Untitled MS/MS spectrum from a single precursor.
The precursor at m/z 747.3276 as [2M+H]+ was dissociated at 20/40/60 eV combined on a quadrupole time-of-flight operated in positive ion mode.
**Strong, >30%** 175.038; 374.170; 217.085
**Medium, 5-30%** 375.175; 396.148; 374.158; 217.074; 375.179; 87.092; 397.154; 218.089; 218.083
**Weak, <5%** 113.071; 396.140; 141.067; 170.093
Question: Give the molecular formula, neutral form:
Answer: C17H22F3N3O3
Question: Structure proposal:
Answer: CC(C)Oc1ccc(CNC(=O)N2CCNC(=O)C2C)c(C(F)(F)F)c1
